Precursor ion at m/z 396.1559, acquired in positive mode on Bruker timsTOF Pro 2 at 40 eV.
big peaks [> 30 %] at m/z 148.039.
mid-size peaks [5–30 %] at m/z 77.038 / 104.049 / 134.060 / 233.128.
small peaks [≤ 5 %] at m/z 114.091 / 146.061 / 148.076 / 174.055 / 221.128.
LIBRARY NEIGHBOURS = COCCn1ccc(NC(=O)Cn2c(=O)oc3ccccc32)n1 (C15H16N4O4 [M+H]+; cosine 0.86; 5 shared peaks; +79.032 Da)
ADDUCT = [M+H]+
NEUTRAL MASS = 395.1481
CANDIDATE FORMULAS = C21H21N3O5 (+1.3 ppm), C10H25F3N7O2PS (+1.5 ppm), C14H26N3O8P (+7.3 ppm), C10H27ClFN7O4S (-8.0 ppm); 126 CHNOPSFCl formulas within 10 ppm
FORMULA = C21H21N3O5
SMILES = CCCNC(=O)C1CN(C(=O)Cn2c(=O)oc3ccccc32)c2ccccc2O1
